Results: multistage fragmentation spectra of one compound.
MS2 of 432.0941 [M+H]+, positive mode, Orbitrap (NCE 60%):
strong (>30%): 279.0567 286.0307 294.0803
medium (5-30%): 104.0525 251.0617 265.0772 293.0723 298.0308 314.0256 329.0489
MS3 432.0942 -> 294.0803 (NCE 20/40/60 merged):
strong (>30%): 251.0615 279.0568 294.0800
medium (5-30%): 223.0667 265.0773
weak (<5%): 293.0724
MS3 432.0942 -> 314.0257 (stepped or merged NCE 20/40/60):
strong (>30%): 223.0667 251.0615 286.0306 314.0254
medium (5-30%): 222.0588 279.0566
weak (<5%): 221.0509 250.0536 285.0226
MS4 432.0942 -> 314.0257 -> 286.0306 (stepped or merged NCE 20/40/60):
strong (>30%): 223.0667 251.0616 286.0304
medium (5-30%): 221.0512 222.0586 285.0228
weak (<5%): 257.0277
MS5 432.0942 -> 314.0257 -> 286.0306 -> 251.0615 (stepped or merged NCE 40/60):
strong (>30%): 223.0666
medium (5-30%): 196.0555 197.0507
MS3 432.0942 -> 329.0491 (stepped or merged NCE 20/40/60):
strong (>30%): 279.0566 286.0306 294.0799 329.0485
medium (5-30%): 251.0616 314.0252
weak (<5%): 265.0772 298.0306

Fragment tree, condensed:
C21H20ClFN3O2S+ -(C4H9NS)-> C17H11ClFN2O2+
FORMULA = C21H19ClFN3O2S
SMILES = COc1ccc(Nc2c(C(=O)N3CCSCC3)cnc3ccc(F)cc23)cc1Cl
